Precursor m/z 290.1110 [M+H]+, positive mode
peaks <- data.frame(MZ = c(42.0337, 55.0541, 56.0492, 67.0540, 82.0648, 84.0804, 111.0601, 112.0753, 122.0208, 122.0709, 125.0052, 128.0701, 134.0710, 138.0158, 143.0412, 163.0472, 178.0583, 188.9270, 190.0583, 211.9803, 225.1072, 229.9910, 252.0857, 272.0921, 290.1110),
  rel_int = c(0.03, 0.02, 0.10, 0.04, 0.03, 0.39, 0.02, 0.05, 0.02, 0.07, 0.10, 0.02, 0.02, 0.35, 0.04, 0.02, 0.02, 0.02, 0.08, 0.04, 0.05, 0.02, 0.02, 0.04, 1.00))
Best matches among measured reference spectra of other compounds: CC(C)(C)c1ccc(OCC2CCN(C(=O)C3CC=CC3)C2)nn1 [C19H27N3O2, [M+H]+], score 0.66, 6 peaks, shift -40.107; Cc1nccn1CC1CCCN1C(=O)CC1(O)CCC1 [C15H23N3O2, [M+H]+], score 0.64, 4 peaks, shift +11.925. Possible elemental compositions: C12H14F3N3O2 (-0.3 ppm), C13H18F2NO2P (-2.1 ppm), C10H19N5OS2 (+2.1 ppm), C15H16FN3S (-4.1 ppm), C8H21FN3O3PS (+4.1 ppm); 14 CHNOPSFCl formulas within 5 ppm. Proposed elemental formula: C12H14F3N3O2. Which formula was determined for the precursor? C12H15F3N3O2+. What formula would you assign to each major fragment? 225.1072 C11H13F2N3+; 190.0583 C7H7F3N3+; 143.0412 C6H5F2N2+; 122.0709 C6H8N3+; 112.0753 C6H10NO+; 84.0804 C5H10N+; 67.0540 C5H7+; 56.0492 C3H6N+. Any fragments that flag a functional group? 84.0804 = tetrahydropyridinium (piperidine type). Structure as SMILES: Cc1nc(N2CCCC(C(=O)O)C2)cc(C(F)(F)F)n1. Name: (3R)-1-[2-methyl-6-(trifluoromethyl)pyrimidin-4-yl]piperidine-3-carboxylic acid. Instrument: Orbitrap ID-X. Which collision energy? merged NCE 20/60.
